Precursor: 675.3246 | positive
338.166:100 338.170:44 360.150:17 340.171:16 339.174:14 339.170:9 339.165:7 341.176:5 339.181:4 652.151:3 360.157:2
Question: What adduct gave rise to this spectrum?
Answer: [2M+H]+
Question: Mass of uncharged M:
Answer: 337.1602
Question: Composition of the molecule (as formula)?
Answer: C17H21F2N3O2
Question: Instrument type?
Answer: Bruker timsTOF Pro 2
Question: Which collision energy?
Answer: 20 eV
